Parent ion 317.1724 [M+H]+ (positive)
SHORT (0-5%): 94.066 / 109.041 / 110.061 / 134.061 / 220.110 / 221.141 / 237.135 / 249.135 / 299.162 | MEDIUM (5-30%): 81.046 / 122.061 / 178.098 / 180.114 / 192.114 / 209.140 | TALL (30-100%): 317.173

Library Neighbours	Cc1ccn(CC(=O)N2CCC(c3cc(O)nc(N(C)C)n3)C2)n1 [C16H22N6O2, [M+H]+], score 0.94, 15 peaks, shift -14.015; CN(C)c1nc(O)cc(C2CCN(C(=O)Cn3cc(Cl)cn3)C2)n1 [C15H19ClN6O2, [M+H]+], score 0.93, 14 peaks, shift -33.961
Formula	C15H20N6O2
Fragments	299.162 C15H19N6O+, 209.140 C10H17N4O+, 192.114 C10H14N3O+, 180.114 C9H14N3O+, 178.098 C9H12N3O+, 110.061 C6H8NO+, 81.046 C4H5N2+
Neutral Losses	H2O (water) to 299.162
Smiles	CN(C)c1nc(O)cc(C2CCN(C(=O)Cn3cccn3)C2)n1
Instrument	Bruker timsTOF Pro 2
Collision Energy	20/40/60 eV combined
Ccs	165.2
